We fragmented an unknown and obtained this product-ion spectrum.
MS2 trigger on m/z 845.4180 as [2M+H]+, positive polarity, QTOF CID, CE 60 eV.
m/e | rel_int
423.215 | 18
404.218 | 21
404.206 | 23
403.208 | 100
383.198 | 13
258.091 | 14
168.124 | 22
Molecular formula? C20H25F3N6O. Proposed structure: O=C(NCc1nnc2n1CCCCC2)C1CCN(c2ccc(C(F)(F)F)cn2)CC1.
